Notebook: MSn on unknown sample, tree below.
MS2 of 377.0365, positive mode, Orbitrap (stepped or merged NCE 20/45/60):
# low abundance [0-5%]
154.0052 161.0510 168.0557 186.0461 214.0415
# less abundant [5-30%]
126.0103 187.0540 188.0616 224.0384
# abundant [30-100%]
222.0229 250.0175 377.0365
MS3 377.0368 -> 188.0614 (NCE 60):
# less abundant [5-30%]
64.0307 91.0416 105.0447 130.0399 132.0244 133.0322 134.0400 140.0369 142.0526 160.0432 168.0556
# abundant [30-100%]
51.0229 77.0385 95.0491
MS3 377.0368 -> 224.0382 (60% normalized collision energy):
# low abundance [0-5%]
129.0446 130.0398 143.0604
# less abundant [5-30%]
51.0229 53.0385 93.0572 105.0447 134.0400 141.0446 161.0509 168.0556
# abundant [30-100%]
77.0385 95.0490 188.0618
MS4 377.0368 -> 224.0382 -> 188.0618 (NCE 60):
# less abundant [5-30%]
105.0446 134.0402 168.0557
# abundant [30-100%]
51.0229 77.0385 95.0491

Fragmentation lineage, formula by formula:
C17H12Cl2FN4O+ -(C7H5Cl2NO)-> C10H7FN3+
C17H12Cl2FN4O+ -(C7H4ClNO)-> C10H8ClFN3+ -(ClH)-> C10H7FN3+
1. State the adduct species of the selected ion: [M+H]+
2. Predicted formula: C17H11Cl2FN4O
3. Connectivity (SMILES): n1cc(F)c(Nc2ccc(C(=O)Nc3ccccc3Cl)cc2)nc1Cl
